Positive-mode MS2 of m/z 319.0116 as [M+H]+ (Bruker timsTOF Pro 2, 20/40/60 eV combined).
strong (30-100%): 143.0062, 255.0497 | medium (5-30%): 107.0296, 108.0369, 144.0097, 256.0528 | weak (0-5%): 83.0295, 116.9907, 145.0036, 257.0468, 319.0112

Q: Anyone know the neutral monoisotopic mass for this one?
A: 318.0041
Q: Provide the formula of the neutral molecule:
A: C12H9ClF2N2O2S
Q: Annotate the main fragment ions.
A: 143.0062 C7H5ClF+, 108.0369 C7H5F+, 107.0296 C7H4F+
Q: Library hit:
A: 1-(3-chloro-4-fluorophenyl)-N-(3-fluoropyridin-4-yl)methanesulfonamide
Q: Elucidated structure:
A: O=S(=O)(Cc1ccc(F)c(Cl)c1)Nc1ccncc1F
